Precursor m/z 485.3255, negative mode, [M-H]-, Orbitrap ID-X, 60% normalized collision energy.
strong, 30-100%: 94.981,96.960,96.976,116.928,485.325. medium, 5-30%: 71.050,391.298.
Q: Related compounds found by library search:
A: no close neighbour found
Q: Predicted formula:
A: C30H46O5
Q: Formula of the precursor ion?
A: C30H45O5-
Q: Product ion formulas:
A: 71.050 C4H7O-
Q: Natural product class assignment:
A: Terpenoids > Triterpenoids > Oleanane triterpenoids
Q: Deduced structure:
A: CC1(C)CCC2(C(=O)O)CCC3(C)C(=CCC4C5(C)C(=O)CC(O)C(C)(CO)C5CCC43C)C2C1
Q: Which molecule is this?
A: 1-oxo-3beta,23-dihydroxyolean-12-en-28-oic acid
